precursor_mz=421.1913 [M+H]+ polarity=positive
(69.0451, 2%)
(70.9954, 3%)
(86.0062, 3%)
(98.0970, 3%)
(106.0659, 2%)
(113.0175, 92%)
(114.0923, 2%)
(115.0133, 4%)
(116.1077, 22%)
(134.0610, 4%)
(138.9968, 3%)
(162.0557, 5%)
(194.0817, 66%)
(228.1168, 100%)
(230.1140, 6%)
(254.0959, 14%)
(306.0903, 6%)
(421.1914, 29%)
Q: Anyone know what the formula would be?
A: C20H28N4O4S
Q: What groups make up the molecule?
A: ester, amide, methoxy, tertiary amine, morpholine, thiazole
Q: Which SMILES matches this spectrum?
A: CCc1[nH]c(C(=O)Nc2nc(CN3CC(C)OC(C)C3)cs2)c(C)c1C(=O)OC
Q: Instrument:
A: Bruker timsTOF Pro 2
Q: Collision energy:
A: 20/40/60 eV combined
Q: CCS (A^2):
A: 213.4
